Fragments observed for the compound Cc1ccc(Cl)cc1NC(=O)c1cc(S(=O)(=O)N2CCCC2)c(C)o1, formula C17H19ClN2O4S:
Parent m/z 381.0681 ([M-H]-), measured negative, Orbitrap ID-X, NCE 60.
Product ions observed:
56.9799 [0.12],
65.0027 [1.00],
67.0184 [0.11],
79.9569 [0.04] [O3S-],
80.0262 [0.14],
81.0340 [0.11] [C5H5O-],
84.9747 [0.08],
98.9904 [0.05] [C4H3OS-],
100.9697 [0.22] [C3HO2S-],
127.9908 [0.03],
143.9880 [0.16],
214.0537 [0.15] [C9H12NO3S-]
